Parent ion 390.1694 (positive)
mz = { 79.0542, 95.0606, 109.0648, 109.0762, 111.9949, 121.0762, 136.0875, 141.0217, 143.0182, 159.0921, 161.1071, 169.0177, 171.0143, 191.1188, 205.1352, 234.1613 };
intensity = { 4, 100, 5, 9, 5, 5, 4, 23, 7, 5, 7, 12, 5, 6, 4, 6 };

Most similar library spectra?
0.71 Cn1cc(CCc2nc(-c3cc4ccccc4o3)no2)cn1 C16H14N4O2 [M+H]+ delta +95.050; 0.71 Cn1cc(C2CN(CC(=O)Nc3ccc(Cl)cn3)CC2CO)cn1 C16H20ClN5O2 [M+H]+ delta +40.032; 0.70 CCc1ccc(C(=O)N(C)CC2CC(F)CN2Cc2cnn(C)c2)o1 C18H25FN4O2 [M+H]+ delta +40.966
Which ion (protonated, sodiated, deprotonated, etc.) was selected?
[M+H]+
Theoretical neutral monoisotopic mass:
389.1619
Which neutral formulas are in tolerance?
C14H21F2N7O4 (-0.5 ppm), C19H24ClN5O2 (+0.7 ppm), C17H28FN3O2S2 (+3.7 ppm), C12H29ClFN7S2 (+5.9 ppm), C16H28ClN5O2S (-8.0 ppm); 94 CHNOPSFCl formulas within 10 ppm
Formula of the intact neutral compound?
C19H24ClN5O2
Major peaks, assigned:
169.0177 C7H6ClN2O+; 141.0217 C6H6ClN2+; 95.0606 C5H7N2+
Structure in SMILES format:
Cn1cc(C2CN(CC(=O)Nc3ccc(Cl)cn3)CC23CCOCC3)cn1
MS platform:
Bruker timsTOF Pro 2
Which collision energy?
60 eV
Collision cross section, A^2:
197.8
